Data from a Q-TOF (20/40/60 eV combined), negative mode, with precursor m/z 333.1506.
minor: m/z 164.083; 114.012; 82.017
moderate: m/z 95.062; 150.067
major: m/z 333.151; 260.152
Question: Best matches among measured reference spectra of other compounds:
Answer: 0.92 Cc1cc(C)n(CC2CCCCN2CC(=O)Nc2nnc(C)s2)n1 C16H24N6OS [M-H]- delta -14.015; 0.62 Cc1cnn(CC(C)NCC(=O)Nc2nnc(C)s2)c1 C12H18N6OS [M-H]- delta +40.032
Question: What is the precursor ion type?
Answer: [M-H]-
Question: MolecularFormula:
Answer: C15H22N6OS
Question: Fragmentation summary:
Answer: 114.012 C3H4N3S-, 95.062 C5H7N2-
Question: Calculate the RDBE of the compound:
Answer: 8
Question: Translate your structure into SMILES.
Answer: Cc1cc(C)n(CC2CCCN2CC(=O)Nc2nnc(C)s2)n1
